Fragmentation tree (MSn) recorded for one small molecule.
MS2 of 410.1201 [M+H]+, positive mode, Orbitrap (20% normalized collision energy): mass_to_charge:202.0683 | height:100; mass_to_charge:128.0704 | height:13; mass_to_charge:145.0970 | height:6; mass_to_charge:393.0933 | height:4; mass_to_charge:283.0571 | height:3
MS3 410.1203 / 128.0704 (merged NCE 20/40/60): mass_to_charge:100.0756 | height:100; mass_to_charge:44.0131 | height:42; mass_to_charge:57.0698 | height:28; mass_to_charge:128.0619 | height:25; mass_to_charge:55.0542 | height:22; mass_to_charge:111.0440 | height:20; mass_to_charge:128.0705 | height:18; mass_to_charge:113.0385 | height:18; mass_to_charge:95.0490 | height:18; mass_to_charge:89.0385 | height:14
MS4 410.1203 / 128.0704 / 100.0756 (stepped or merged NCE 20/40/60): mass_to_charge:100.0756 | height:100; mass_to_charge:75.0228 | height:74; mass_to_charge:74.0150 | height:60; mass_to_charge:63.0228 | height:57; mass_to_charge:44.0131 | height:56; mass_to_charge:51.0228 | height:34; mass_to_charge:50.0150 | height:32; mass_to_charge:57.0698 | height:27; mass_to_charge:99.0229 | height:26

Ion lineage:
C18H24N3O4S2+, minus C12H14N2O2S2 gives C6H10NO2+, minus CO gives C5H10NO+
Question: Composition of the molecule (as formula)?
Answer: C18H23N3O4S2
Question: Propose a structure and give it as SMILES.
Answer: CC(NC(=O)CCCCC(N)=O)c1ccccc1NS(=O)(=O)c1cccs1
